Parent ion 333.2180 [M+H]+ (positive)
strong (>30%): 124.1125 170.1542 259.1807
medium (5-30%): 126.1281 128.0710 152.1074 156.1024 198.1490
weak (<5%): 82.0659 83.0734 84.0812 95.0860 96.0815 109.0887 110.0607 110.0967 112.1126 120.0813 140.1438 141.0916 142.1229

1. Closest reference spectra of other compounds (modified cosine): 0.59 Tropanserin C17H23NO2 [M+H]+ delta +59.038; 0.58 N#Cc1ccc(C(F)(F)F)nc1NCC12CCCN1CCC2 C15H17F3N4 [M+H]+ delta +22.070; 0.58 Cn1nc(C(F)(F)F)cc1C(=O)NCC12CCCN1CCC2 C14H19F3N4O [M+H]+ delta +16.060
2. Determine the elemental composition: C19H28N2O3
3. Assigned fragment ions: 259.1807 C16H23N2O+; 198.1490 C11H20NO2+; 170.1542 C10H20NO+; 156.1024 C8H14NO2+; 152.1074 C9H14NO+; 140.1438 C9H18N+; 126.1281 C8H16N+; 124.1125 C8H14N+
4. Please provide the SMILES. CCCC1(C(=O)OCC)CCCN1CC(=O)Nc1ccccc1C
5. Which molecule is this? ethyl 1-{[(2-methylphenyl)carbamoyl]methyl}-2-propylpyrrolidine-2-carboxylate
6. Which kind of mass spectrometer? Bruker timsTOF Pro 2
7. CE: 40 eV
8. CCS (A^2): 180.5
